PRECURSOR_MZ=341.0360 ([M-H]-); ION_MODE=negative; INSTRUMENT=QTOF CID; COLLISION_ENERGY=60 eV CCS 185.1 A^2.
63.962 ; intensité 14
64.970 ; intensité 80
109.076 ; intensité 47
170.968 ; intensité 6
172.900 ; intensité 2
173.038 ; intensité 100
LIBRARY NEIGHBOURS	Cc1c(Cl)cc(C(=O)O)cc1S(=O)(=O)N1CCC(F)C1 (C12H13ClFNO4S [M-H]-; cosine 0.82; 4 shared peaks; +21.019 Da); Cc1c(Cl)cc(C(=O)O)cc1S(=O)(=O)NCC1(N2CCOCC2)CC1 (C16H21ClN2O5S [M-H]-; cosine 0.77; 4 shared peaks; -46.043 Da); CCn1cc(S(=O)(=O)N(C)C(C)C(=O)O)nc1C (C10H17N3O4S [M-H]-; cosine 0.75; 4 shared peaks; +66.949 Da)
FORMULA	C14H15ClN2O4S
RDBE	8
GROUPS	carboxylic acid, nitrile, sulfonamide, benzene ring, piperidine, aryl chloride
SMILES	Cc1c(Cl)cc(S(=O)(=O)N2CCCC(C#N)C2)cc1C(=O)O
